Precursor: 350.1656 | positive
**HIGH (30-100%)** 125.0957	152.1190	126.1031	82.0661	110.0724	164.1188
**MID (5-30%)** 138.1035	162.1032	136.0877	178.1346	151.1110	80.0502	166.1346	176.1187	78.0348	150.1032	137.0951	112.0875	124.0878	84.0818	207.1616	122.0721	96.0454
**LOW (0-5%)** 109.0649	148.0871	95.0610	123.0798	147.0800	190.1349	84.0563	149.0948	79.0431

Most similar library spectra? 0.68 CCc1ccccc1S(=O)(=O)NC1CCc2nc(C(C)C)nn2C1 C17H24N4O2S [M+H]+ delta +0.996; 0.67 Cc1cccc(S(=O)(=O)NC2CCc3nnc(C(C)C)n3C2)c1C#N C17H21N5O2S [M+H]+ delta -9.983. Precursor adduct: [M+H]+. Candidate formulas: C13H21F6N3O (-1.6 ppm), C16H23N5O2S (+3.1 ppm), C10H23ClF3N7O (-6.1 ppm); 50 CHNOPSFCl formulas within 10 ppm. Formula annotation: C16H23N5O2S. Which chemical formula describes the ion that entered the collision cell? C16H24N5O2S+. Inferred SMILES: CC(C)c1nc(CC2CCN(S(=O)(=O)c3cccnc3)CC2)n[nH]1. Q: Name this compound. 3-[(4-{[5-(propan-2-yl)-1H-1,2,4-triazol-3-yl]methyl}piperidin-1-yl)sulfonyl]pyridine. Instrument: Bruker timsTOF Pro 2. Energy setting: 60 eV. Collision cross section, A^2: 180.9.
